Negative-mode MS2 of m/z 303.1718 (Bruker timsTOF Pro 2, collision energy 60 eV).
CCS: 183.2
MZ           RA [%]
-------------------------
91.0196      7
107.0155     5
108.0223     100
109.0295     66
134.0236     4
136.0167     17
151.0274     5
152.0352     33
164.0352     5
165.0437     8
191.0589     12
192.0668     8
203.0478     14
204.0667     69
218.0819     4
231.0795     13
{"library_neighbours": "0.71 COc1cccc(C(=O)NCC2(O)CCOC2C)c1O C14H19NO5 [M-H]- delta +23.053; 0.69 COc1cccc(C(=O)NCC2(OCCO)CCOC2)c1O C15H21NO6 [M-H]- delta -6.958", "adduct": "[M-H]-", "neutral_mass": "304.1787", "candidate_formulas": "C17H24N2O3 (+1.3 ppm), C15H26F2N2S (+2.0 ppm), C12H25ClN6O (+4.1 ppm), C17H24F4 (-7.7 ppm); 15 CHNOPSFCl formulas within 10 ppm", "formula": "C17H24N2O3", "smiles": "COc1cccc(C(=O)NCC2CCN(C3CC3)CC2)c1O"}
